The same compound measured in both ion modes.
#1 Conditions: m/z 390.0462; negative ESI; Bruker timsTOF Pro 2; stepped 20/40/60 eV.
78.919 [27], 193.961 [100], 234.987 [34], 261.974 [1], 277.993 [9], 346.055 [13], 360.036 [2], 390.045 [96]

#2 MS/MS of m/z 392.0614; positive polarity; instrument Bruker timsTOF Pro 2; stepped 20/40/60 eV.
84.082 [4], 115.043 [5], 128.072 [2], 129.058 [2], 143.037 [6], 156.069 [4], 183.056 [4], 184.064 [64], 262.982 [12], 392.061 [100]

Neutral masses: 391.0535 from 390.0462 as [M-H]-; 391.0541 from 392.0614 as [M+H]+.
What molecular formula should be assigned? C17H18BrN3O3
MS2 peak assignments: from the [M+H]+ precursor, 262.982 C11H8BrN2O+; 184.064 C11H8N2O+; 183.056 C11H7N2O+; 156.069 C10H8N2+; 84.082 C5H10N+
Putative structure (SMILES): Cc1cc(C(=O)N2CCC(C)(C(=O)O)C2)nn1-c1ccc(Br)cc1
